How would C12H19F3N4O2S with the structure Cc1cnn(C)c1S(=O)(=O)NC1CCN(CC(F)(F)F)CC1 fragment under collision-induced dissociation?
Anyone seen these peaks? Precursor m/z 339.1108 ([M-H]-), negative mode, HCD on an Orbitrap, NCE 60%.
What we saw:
{"peaks": {"63.9620": [100, "O2S-"], "64.9698": [37, "HO2S-"], "68.0501": [16, "C4H6N-"], "68.9953": [7, "CF3-"], "77.9650": [18, "NO2S-"], "79.9806": [4, "H2NO2S-"], "95.0610": [57, "C5H7N2-"], "136.0874": 6, "159.0228": [41, "C5H7N2O2S-"], "174.0337": [43, "C5H8N3O2S-"], "175.0542": [4, "C6H11N2O2S-"], "183.0120": 5, "200.0494": [9, "C7H10N3O2S-"], "251.0602": 15, "269.1074": [13, "C11H17N4O2S-"]}}
